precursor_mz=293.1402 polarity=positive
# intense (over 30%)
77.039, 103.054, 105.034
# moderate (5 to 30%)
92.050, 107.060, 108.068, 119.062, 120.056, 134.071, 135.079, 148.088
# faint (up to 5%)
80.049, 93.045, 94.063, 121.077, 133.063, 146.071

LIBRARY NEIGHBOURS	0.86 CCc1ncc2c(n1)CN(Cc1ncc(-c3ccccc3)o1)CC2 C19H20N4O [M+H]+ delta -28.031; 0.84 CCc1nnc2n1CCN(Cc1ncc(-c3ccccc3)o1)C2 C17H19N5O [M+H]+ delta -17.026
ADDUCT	[M+H]+
CANDIDATE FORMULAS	C17H16N4O (+1.8 ppm), C13H24O5S (-5.2 ppm), C14H22F2O2S (+7.1 ppm); 25 CHNOPSFCl formulas within 10 ppm
FORMULA	C17H16N4O
DIAGNOSTIC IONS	77.039 = phenyl
SMILES	c1ccc(-c2cnc(CN3CCc4cncnc4C3)o2)cc1
INSTRUMENT	Bruker timsTOF Pro 2
COLLISION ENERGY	60 eV
CCS	174.1
